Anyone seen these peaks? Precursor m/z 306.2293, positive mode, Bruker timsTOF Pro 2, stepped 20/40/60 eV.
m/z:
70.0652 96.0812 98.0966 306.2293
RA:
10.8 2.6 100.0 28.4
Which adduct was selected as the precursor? [M+H]+. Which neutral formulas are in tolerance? C16H27N5O (+1.5 ppm), C13H28FN5O2 (-2.2 ppm), C15H32ClN3O (-4.5 ppm); 7 CHNOPSFCl formulas within 10 ppm. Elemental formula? C16H27N5O. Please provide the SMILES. CCn1ccnc1C(=O)N1CCN(C2CCCN(C)C2)CC1. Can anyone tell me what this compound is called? 1-(1-ethyl-1H-imidazole-2-carbonyl)-4-(1-methylpiperidin-3-yl)piperazine.
